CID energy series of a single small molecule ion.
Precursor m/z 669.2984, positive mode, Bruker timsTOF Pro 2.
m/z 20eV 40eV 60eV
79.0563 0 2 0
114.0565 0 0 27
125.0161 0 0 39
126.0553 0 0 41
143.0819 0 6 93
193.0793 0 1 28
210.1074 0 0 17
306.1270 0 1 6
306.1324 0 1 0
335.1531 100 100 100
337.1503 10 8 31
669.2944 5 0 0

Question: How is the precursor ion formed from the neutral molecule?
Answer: [2M+H]+
Question: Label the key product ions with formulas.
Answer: 193.0793 C12H14Cl+; 143.0819 C6H11N2O2+; 126.0553 C6H8NO2+; 125.0161 C7H6Cl+; 114.0565 C5H8NO2+
Question: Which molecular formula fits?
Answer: C18H23ClN2O2
Question: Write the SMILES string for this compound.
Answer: O=C1CCC(C(=O)NC2CCCC(c3cccc(Cl)c3)C2)CN1
